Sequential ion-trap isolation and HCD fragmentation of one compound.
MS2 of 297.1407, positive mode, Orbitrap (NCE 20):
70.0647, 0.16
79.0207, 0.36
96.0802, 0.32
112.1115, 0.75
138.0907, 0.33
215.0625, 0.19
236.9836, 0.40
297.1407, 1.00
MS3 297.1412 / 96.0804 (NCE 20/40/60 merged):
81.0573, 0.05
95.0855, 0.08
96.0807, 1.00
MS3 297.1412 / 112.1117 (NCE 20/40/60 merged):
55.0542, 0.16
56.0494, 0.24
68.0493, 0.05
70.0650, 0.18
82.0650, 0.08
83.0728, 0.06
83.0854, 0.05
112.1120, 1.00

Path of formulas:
C15H19F2N2O2+, minus C9H9F2NO2 gives C6H10N+
C15H19F2N2O2+, minus C8H5F2NO2 gives C7H14N+
ADDUCT: [M+H-H2O]+
FORMULA: C15H20F2N2O3
SMILES: CCC1(O)CCN(C(=O)Nc2cc(F)c(F)cc2OC)CC1
